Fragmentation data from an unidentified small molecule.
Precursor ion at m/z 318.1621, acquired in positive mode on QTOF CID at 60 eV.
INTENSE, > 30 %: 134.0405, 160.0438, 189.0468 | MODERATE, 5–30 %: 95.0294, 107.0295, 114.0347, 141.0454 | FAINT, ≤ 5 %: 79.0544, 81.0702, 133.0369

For [M+H]+ the neutral molecule weighs 318.1621 - 1.0073 = 317.1548.
How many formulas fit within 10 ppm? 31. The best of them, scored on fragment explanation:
C18H24NO2P +1.1 ppm, 52%
C8H22F2N7O2P +2.4 ppm, 46%
C17H20FN3O2 +2.7 ppm, 95%
C10H17F2N9O +7.6 ppm, 54%
C12H18F3N7 -8.7 ppm, 54%
Only C17H20FN3O2 explains m/z 189.0468, assigning it to C10H6FN2O+; C12H18F3N7 does not.
best_formula=C17H20FN3O2 ppm_error=+2.7 rdbe=9
Annotated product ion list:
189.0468 C10H6FN2O+, loss of C7H15NO
160.0438 C9H5FN2+, loss of C8H16NO2
95.0294 C6H4F+, loss of C11H17N3O2
81.0702 C6H9+, loss of C11H12FN3O2
79.0544 C6H7+, loss of C11H14FN3O2
So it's COC1CCCCC1NC(=O)c1ccn(-c2cccc(F)c2)n1, which fits C17H20FN3O2.
